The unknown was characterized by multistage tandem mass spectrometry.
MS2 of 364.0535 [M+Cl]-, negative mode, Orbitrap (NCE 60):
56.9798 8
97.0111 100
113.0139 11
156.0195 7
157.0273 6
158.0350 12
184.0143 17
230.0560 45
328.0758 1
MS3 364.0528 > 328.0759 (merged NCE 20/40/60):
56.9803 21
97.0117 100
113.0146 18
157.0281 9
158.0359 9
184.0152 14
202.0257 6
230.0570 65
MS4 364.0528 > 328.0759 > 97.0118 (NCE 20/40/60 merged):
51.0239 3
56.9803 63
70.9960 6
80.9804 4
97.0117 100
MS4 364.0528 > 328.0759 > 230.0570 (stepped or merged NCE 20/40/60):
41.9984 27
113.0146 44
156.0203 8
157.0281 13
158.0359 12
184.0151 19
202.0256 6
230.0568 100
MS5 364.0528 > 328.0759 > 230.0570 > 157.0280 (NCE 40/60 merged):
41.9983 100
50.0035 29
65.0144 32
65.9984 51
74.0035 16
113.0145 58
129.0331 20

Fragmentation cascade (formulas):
C16H15ClN3O3S- -(ClH)-> C16H14N3O3S- -(C11H9N3O3)-> C5H5S-
C16H15ClN3O3S- -(ClH)-> C16H14N3O3S- -(C5H6S)-> C11H8N3O3- -(C3H5O2)-> C8H3N3O-
Elemental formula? C16H15N3O3S
Inferred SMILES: CCOC(=O)c1cnn2ccc(NC(=O)c3cc(C)cs3)cc12
